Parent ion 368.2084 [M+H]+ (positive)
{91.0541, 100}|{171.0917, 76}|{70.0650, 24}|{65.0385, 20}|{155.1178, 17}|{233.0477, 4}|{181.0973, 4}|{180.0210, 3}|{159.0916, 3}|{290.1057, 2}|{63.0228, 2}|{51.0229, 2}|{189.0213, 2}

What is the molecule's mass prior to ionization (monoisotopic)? 367.2008. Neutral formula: C20H25N5O2. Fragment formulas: 181.0973 C9H13N2O2+; 171.0917 C11H11N2+; 155.1178 C8H15N2O+; 91.0541 C7H7+; 70.0650 C4H8N+; 65.0385 C5H5+. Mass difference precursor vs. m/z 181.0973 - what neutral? C11H13N3. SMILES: O=C(NC1CC1)C1CCCN1C(=O)NCc1cnn(Cc2ccccc2)c1. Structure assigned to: N1-[(1-benzyl-1H-pyrazol-4-yl)methyl]-N2-cyclopropylpyrrolidine-1,2-dicarboxamide. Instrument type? Orbitrap ID-X, MSn scans merged into one pseudo-MS2. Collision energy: stepped or merged NCE 20/30/40/60.
